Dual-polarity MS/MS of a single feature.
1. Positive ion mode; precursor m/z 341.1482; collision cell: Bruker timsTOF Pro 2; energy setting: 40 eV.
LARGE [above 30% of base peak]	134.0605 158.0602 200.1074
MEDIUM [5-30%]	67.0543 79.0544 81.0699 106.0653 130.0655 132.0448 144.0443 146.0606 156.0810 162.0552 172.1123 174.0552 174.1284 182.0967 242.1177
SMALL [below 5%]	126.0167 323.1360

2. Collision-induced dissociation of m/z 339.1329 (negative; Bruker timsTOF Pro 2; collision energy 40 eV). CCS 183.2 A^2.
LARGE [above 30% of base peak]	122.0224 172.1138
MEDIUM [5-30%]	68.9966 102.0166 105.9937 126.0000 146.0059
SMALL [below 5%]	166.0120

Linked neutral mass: 340.1409 from 341.1482 as [M+H]+, 340.1402 from 339.1329 as [M-H]-
{"formula": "C17H19F3N2O2", "fragments": "from the [M+H]+ precursor, 200.1074 C13H14NO+, 162.0552 C9H8NO2+, 158.0602 C10H8NO+, 134.0605 C8H8NO+, 132.0448 C8H6NO+", "smiles": "N(CC(F)(F)F)C(=O)CC(=O)N1CC2(CCCC2)c2ccccc21"}
